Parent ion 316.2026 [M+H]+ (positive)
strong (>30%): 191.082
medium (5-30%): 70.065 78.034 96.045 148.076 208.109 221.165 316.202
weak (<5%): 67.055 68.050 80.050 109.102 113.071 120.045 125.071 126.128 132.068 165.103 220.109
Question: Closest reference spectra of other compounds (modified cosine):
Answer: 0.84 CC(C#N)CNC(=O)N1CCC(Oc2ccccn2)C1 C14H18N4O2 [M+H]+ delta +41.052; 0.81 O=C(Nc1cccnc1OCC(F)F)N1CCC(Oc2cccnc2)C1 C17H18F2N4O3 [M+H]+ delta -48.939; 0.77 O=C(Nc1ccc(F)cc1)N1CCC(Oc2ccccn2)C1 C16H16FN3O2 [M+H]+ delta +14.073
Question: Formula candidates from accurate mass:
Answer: C11H25N9S (-0.1 ppm), C10H27ClFN7O (+1.1 ppm), C18H25N3O2 (+2.1 ppm), C8H23F2N9O2 (+3.3 ppm), C13H26ClN7 (+4.8 ppm); 18 CHNOPSFCl formulas within 10 ppm
Question: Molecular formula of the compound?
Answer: C18H25N3O2
Question: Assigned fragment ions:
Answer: 191.082 C10H11N2O2+, 96.045 C5H6NO+, 78.034 C5H4N+
Question: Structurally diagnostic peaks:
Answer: 70.065 = pyrrolinium (proline/pyrrolidine immonium)
Question: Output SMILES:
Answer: C1CCCC2(C1)CC2NC(=O)N1CCC(Oc2ccccn2)C1
Question: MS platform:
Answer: Bruker timsTOF Pro 2
Question: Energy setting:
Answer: 20/40/60 eV combined
Question: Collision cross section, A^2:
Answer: 179.8
